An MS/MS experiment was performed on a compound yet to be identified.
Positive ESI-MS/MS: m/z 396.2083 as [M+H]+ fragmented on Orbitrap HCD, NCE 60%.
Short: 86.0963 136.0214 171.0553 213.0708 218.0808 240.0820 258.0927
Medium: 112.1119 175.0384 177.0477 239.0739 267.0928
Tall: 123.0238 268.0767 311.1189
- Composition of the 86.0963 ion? C5H12N+
- Deduce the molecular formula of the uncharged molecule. C23H26FN3O2
- Proposed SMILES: O=C(NCCN1CCCCC1)c1ccc2c(c1)N(C(=O)c1ccc(F)cc1)CC2
